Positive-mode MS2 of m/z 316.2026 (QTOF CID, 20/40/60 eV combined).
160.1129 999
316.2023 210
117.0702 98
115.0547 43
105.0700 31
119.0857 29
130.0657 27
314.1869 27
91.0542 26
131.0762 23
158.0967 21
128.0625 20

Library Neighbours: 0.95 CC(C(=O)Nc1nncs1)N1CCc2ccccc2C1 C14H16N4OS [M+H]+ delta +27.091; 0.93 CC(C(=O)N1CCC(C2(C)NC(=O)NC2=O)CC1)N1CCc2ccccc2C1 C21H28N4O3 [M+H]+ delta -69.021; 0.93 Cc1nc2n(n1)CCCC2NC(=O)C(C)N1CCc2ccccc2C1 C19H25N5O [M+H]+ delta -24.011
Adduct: [M+H]+
Neutral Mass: 315.1947
Formula: C18H25N3O2
Fragments: 160.1129 C11H14N+, 117.0702 C9H9+, 115.0547 C9H7+, 105.0700 C8H9+
Smiles: CC(C(=O)N1CCC(C(N)=O)CC1)N1CCc2ccccc2C1
Name: 1-[2-(1,2,3,4-tetrahydroisoquinolin-2-yl)propanoyl]piperidine-4-carboxamide
